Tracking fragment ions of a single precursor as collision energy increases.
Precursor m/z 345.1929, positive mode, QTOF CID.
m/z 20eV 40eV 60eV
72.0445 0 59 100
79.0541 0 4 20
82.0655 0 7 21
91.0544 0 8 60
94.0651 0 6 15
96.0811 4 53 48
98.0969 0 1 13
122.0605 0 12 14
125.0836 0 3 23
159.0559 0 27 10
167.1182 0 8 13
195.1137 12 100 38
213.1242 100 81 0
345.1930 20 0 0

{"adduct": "[M+H]+", "formula": "C18H24N4O3", "smiles": "C(C(=O)N(C)C)C1(O)CCCN(c2nc(-c3ccc(C)cc3)no2)C1"}
